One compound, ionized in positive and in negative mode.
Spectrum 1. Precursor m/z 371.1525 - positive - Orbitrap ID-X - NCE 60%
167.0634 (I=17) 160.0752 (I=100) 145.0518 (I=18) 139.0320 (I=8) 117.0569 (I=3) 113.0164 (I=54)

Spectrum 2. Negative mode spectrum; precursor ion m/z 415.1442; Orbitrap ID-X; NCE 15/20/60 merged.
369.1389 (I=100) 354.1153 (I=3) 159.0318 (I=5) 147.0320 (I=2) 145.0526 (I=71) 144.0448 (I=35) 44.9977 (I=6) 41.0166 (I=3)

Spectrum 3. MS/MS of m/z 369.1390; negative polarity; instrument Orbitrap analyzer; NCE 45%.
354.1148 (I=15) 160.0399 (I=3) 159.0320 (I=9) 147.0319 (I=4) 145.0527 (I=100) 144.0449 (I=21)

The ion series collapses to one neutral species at 370.1452 from 371.1525 as [M+H]+, 370.1460 from 415.1442 as [M+HCOO]-, 370.1463 from 369.1390 as [M-H]-.
FORMULA: C19H22N4O2S
FRAGMENTS: from the [M-H]- precursor, 354.1148 C18H18N4O2S-, 144.0449 C9H6NO-
SMILES: COc1ccc2[nH]cc(CC(=O)NC3CCN(c4nccs4)CC3)c2c1
NAME: 2-(5-methoxy-1H-indol-3-yl)-N-[1-(1,3-thiazol-2-yl)piperidin-4-yl]acetamide
